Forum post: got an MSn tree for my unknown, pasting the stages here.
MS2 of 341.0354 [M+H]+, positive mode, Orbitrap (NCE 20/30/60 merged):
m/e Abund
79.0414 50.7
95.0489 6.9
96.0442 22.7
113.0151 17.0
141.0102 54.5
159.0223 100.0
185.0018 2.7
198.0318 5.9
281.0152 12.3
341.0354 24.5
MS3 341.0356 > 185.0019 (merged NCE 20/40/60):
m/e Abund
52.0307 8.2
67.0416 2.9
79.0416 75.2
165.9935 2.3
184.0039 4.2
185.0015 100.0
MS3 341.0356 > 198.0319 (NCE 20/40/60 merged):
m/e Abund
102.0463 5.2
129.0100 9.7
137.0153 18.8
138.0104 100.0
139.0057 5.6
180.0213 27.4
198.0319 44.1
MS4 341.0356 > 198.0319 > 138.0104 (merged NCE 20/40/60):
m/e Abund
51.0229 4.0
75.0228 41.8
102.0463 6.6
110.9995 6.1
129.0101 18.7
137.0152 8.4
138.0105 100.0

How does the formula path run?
C14H14ClN2O4S+ -(C5H5NO2S)-> C9H9ClNO2+ -(C2H4O2)-> C7H5ClN+
formula: C14H13ClN2O4S
smiles: O=C(O)CC(NS(=O)(=O)c1cccnc1)c1cccc(Cl)c1
